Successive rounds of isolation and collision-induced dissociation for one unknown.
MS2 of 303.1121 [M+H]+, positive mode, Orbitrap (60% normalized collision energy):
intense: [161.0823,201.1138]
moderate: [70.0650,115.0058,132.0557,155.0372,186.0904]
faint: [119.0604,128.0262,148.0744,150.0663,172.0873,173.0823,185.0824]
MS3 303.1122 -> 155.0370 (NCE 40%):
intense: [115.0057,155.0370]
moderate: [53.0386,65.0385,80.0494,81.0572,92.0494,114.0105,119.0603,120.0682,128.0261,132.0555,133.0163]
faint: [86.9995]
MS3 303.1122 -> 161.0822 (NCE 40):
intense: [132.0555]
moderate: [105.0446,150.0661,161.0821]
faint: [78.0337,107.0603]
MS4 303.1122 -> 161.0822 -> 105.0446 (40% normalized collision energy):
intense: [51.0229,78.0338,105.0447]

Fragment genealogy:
C14H16ClN6+ -(C7H8N4)-> C7H8ClN2+
C14H16ClN6+ -(C6H7ClN2)-> C8H9N4+ -(C2H4N2)-> C6H5N2+
MolecularFormula: C14H15ClN6
Molecular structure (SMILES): Cn1ccc2c(N3CC(Cn4cc(Cl)cn4)C3)ncnc21
